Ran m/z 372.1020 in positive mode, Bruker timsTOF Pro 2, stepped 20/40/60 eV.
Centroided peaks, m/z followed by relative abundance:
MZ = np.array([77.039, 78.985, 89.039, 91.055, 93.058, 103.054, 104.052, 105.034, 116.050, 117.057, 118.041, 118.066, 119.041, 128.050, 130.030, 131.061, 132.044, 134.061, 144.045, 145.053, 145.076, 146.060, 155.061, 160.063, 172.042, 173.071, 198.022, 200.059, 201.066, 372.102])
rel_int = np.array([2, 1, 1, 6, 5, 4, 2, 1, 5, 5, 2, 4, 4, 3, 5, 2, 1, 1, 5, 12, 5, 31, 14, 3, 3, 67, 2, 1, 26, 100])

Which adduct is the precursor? [M+H]+
What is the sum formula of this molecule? C18H17N3O4S
Precursor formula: C18H18N3O4S+
Annotate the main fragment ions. 201.066 C11H9N2O2+, 173.071 C10H9N2O+, 155.061 C10H7N2+, 145.076 C9H9N2+, 144.045 C9H6NO+, 130.030 C8H4NO+, 117.057 C8H7N+, 116.050 C8H6N+
Molecular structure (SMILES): Cn1nc(CC(=O)Nc2ccc(S(C)(=O)=O)cc2)c2ccccc2c1=O
Which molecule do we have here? N-(4-methanesulfonylphenyl)-2-(3-methyl-4-oxo-3,4-dihydrophthalazin-1-yl)acetamide
